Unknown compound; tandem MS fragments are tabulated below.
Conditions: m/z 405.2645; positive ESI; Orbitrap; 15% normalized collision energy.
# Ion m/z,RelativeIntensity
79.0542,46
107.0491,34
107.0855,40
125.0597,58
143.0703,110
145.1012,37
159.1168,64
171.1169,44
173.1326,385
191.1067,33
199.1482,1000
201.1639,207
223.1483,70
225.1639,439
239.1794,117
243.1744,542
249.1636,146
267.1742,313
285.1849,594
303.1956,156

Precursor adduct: [M+H]+. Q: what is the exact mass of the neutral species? 404.2563. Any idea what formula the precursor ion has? C24H37O5+. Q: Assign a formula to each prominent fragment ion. 303.1956 C19H27O3+, 285.1849 C19H25O2+, 267.1742 C19H23O+, 243.1744 C17H23O+, 225.1639 C17H21+, 201.1639 C15H21+, 199.1482 C15H19+, 173.1326 C13H17+. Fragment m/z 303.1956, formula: C19H27O3+. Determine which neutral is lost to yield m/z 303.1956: C5H10O2. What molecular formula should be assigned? C24H36O5. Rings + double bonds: 7. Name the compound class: Lactones / Delta valerolactones. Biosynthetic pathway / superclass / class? Polyketides; Cyclic polyketides; Monacolins and Monacolin derivatives. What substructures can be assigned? ester; lactone; alcohol. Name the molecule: lovastatin. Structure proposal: C12C(=CC(C)CC1OC(=O)C(C)CC)C=CC(C)C2CCC1CC(O)CC(=O)O1.
